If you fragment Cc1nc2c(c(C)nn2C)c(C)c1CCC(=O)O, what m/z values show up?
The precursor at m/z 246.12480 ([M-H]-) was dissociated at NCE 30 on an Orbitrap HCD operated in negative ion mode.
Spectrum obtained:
MAJOR (>30%) | 202.13455 [C12H16N3-] / 228.11381 [C13H14N3O-]
MODERATE (5-30%) | 41.00285 [C2HO-] / 246.12399 [C13H16N3O2-] / 174.10312 [C10H12N3-]
